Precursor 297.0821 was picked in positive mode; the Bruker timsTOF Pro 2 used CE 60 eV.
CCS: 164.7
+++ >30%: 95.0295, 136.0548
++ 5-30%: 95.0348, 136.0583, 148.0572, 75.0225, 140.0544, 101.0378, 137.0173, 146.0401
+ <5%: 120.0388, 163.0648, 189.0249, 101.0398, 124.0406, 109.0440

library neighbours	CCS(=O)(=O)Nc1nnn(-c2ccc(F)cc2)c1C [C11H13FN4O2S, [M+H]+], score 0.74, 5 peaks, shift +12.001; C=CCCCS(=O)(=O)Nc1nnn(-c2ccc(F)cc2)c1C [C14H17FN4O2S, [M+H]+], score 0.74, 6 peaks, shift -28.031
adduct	[M+H-CH3OH]+
formula	C13H17FN4O3S
smiles	COC(C)CS(=O)(=O)Nc1nnn(-c2ccc(F)cc2)c1C
name	N-[1-(4-fluorophenyl)-5-methyl-1H-1,2,3-triazol-4-yl]-2-methoxypropane-1-sulfonamide
